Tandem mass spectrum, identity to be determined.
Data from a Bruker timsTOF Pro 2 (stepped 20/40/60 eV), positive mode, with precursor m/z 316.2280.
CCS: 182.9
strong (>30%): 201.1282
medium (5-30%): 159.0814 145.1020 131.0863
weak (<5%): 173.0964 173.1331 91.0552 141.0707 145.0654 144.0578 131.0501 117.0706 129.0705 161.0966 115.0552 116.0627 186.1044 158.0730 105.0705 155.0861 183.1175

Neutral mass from [M+H]+: 316.2280 - 1.0073 = 315.2207 Da.
9 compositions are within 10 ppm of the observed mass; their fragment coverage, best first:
C20H29NO2 +2.8 ppm, 93%
C13H26FN7O +7.7 ppm, 68%
C10H27F2N7O2 +4.1 ppm, 66%
C15H30ClN5 +5.6 ppm, 11%
C13H29N7S +0.7 ppm, 1%
Note: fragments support C20H29NO2 best. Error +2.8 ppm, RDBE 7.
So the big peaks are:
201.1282 C14H17O+, loss of C6H13NO
173.1331 C13H17+, loss of C7H13NO2
173.0964 C12H13O+, loss of C8H17NO
159.0814 C11H11O+, loss of C9H19NO
145.1020 C11H13+, loss of C9H17NO2
131.0863 C10H11+, loss of C10H19NO2
91.0552 C7H7+, loss of C13H23NO2; benzyl/tropylium
Fragmentation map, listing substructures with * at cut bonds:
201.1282 *C1CCCOc2cc3c(cc21)CCCC3
173.0964 *CCOc1cc2c(cc1*)CCCC2
159.0814 *COc1cc2c(cc1*)CCCC2
131.0863 *c1cc2c(cc1*)CCCC2
It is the C20H29NO2 compound drawn as OC1CCC(NC2CCCOc3cc4c(cc32)CCCC4)CC1.
